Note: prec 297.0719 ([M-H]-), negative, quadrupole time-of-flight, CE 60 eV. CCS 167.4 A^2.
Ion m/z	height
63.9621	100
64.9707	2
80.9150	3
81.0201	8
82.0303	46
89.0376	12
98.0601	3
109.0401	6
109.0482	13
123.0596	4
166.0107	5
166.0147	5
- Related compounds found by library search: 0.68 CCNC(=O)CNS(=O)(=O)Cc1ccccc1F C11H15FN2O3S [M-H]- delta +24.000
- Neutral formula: C13H15FN2O3S
- Propose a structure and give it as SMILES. Cc1cc(CNS(=O)(=O)Cc2nocc2C)ccc1F
- Chemical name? N-[(4-fluoro-3-methylphenyl)methyl]-1-(4-methyl-1,2-oxazol-3-yl)methanesulfonamide
